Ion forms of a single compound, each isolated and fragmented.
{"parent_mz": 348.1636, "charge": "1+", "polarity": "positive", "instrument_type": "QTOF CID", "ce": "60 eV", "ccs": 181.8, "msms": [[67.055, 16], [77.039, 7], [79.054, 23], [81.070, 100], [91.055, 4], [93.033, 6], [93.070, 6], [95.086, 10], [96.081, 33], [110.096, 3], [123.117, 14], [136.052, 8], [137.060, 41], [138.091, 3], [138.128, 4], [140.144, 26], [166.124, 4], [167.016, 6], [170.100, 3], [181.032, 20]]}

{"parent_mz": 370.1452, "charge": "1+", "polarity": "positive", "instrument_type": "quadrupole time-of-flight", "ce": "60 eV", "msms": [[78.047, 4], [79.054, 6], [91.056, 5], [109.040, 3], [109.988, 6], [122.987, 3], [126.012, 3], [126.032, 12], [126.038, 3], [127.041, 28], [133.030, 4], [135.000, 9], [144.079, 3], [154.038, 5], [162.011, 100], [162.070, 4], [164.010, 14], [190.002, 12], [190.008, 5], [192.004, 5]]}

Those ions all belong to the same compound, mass 347.1563 from 348.1636 as [M+H]+, 347.1560 from 370.1452 as [M+Na]+.
Molecular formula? C19H25NO3S
Annotated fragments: from the [M+H]+ precursor, 140.144 C9H18N+; 137.060 C8H9O2+; 96.081 C6H10N+; 81.070 C6H9+; 79.054 C6H7+
Structure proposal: O=C(CSc1ccc2c(c1)OCCO2)N1CCCC2CCCCC21
